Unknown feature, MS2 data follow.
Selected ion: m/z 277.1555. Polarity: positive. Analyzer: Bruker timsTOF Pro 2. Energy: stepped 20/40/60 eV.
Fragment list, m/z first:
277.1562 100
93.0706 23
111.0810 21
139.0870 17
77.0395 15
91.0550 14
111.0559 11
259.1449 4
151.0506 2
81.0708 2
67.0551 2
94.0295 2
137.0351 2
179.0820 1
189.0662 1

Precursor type [M+H]+; M(neutral) = 277.1555 - 1.0073 = 276.1482 Da.
Within 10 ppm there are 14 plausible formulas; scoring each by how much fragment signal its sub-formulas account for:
C8H20N8OS +0.5 ppm, 98%
C15H20N2O3 +3.0 ppm, 100%
C10H21ClN6O +6.1 ppm, 74%
C9H21N6O2P +6.7 ppm, 95%
C8H17FN8O2 +8.6 ppm, 96%
Equal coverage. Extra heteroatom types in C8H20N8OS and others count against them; C15H20N2O3 stands (+3.0 ppm, RDBE 7).
Here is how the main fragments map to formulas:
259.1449 C15H19N2O2+, loss of water (H2O)
139.0870 C7H11N2O+, loss of C8H10O2
111.0810 C7H11O+, loss of C8H10N2O2
111.0559 C5H7N2O+, loss of C10H14O2
93.0706 C7H9+, loss of C8H12N2O3
91.0550 C7H7+, loss of C8H14N2O3
77.0395 C6H5+, loss of C9H16N2O3
Answer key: rac-(1R,3aR,6aS)-N-(3-ethoxypyridin-2-yl)-hexahydro-1H-cyclopenta[c]furan-1-carboxamide (C15H20N2O3); SMILES c1(NC(=O)C2OCC3CCCC32)ncccc1OCC
